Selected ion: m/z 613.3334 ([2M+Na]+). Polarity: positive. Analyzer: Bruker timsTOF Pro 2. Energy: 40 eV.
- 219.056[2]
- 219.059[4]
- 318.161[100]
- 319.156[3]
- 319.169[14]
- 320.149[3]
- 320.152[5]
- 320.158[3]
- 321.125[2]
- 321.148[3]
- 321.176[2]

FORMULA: C15H25N3OS
FRAGMENTS: 318.161 C15H25N3NaOS+
SMILES: CC(C)c1nc(CCNC(=O)N2CCCCC2C)cs1
